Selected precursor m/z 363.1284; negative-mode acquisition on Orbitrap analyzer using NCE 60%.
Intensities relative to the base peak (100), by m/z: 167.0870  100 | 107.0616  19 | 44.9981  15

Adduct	[M+Cl]-
Neutral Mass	328.1587
Precursor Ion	C19H21ClFN2O2-
Fragments	167.0870 C13H11-
Formula	C19H21FN2O2
Rdbe	10
Smiles	CC(NC(=O)C(c1ccccc1)c1ccccc1)C(=O)NCCF
